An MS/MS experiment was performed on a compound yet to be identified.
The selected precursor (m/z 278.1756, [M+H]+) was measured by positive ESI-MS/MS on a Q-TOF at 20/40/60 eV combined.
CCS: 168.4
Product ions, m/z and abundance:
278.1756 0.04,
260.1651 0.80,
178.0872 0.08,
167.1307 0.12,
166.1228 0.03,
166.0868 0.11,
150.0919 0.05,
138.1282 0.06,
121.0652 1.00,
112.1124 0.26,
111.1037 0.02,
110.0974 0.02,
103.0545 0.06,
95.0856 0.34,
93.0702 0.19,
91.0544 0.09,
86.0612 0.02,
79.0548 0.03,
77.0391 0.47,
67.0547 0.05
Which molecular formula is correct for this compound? C16H23NO3. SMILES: CC(Oc1ccccc1)C(=O)NCC1CCCCC1O.
